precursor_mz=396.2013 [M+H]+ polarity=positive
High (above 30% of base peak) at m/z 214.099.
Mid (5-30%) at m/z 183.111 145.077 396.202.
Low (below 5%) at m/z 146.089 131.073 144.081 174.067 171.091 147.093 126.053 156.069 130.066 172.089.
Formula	C19H24F3N5O
Fragments	214.099 C12H12N3O+; 183.111 C7H14F3N2+; 174.067 C9H8N3O+
Smiles	Cc1ccc(-n2nc(NC(=O)N3CCN(CC(F)(F)F)C(C)C3)cc2C)cc1
Instrument	Bruker timsTOF Pro 2
Collision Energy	20/40/60 eV combined
Ccs	200.7
